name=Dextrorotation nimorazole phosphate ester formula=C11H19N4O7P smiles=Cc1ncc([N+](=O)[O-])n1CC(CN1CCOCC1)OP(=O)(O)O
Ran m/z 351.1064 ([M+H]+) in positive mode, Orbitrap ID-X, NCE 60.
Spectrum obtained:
42.034 6 C2H4N+
56.049 13 C3H6N+
70.065 15 C4H8N+
72.080 5 C4H10N+
82.065 3 C5H8N+
94.065 5 C6H8N+
96.080 5 C6H10N+
98.060 3 C5H8NO+
98.096 19 C6H12N+
100.075 100 C5H10NO+
126.091 50 C7H12NO+
144.102 4 C7H14NO2+
